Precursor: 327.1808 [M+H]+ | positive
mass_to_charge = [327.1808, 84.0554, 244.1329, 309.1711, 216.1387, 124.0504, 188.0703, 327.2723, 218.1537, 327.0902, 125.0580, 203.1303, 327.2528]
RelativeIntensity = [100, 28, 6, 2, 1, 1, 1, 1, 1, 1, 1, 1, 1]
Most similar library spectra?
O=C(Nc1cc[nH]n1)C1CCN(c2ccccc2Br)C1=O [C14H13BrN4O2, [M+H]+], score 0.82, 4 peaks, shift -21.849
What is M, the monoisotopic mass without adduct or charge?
326.1743
Give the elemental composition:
C18H22N4O2
Main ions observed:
244.1329 C15H18NO2+, 84.0554 C3H6N3+
Canonical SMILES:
CC(C)CCn1ccc2c(OCC(=O)Nc3ncc[nH]3)cccc21
MS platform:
Orbitrap ID-X
Energy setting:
15% (normalized)
